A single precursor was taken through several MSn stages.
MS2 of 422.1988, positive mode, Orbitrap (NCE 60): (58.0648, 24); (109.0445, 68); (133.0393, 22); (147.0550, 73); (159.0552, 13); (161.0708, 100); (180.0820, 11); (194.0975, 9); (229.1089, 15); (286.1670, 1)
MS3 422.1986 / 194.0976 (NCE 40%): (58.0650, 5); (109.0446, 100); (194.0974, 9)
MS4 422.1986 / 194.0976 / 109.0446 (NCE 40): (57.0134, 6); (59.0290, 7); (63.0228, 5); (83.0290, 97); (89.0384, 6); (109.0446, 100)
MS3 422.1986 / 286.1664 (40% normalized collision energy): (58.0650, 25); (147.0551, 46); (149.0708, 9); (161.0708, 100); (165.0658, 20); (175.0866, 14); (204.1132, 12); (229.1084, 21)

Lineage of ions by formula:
C23H25FN5O2+, minus C12H12N4O gives C11H13FNO+, minus C4H7NO gives C7H6F+
C23H25FN5O2+, minus C8H5FO gives C15H20N5O+
{"adduct": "[M+H]+", "formula": "C23H24FN5O2", "smiles": "O=C(Cc1ccc(F)cc1)N1CCCN(c2ncccc2-c2nc(C3CC3)no2)CC1", "name": "1-{4-[3-(3-CYCLOPROPYL-1,2,4-OXADIAZOL-5-YL)PYRIDIN-2-YL]-1,4-DIAZEPAN-1-YL}-2-(4-FLUOROPHENYL)ETHAN-1-ONE"}
